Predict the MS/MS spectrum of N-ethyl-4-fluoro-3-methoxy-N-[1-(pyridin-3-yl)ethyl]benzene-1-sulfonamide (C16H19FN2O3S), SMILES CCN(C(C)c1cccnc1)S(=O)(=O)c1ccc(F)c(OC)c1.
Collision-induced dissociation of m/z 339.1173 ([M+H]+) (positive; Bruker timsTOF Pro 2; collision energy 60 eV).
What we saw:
strong (>30%): 93.058 106.066 107.074 108.081 118.066 121.077 135.093
medium (5-30%): 77.039 [C6H5+] 78.034 [C5H4N+] 79.042 [C5H5N+] 80.050 [C5H6N+] 82.065 91.055 92.050 94.066 [C6H8N+] 119.064 120.069 133.077
weak (<5%): 117.058 149.108
Ion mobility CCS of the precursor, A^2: 178.7
